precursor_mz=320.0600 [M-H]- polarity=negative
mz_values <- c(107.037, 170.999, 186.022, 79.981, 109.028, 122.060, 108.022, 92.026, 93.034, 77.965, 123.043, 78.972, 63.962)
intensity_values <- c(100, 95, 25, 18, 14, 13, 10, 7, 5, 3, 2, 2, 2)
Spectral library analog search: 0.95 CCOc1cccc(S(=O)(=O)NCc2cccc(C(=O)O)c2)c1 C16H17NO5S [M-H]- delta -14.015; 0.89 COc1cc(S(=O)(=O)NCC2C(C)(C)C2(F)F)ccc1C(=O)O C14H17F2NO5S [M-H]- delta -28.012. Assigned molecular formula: C15H15NO5S. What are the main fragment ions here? 186.022 C7H8NO3S-; 170.999 C6H5NO3S-; 122.060 C7H8NO-; 92.026 C6H4O-; 79.981 H2NO2S-. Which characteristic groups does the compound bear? carboxylic acid, methoxy, sulfonamide, benzene ring. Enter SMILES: COc1cccc(S(=O)(=O)NCc2ccc(C(=O)O)cc2)c1. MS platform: Bruker timsTOF Pro 2. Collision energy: 60 eV. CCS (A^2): 188.2.
